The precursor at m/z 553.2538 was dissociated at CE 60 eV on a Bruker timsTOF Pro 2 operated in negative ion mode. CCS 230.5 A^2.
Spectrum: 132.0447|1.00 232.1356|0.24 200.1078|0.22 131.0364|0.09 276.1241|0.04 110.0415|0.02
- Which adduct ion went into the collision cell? [2M-H]-
- Predicted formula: C15H19NO4
- Annotated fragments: 232.1356 C14H18NO2-, 200.1078 C13H14NO-, 132.0447 C8H6NO-
- Compound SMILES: C1CCC(C(=O)O)CN1C(=O)c1ccccc1COC
